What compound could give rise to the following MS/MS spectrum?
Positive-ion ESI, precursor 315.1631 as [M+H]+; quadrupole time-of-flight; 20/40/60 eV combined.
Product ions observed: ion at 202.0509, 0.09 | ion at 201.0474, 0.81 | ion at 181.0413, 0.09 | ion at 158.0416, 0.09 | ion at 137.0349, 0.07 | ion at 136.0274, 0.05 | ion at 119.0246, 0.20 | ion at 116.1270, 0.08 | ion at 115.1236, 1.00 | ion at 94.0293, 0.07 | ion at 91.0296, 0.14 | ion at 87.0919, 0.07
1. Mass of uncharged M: 314.1554
2. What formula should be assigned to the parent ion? C14H21F2N4O2+
3. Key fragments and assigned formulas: 201.0474 C8H7F2N2O2+; 181.0413 C8H6FN2O2+; 158.0416 C7H6F2NO+; 115.1236 C6H15N2+; 91.0296 C5H3N2+
4. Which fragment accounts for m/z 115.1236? C6H15N2+
5. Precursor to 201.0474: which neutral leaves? C6H14N2
6. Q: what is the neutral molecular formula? C14H20F2N4O2
7. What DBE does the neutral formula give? 6
8. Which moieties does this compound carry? tertiary amine, urea, pyridine
9. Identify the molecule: N-[6-(2,2-difluoroethoxy)pyridin-2-yl]-4-methyl-1,4-diazepane-1-carboxamide
10. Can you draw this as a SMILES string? c1ccc(OCC(F)F)nc1NC(=O)N1CCCN(C)CC1
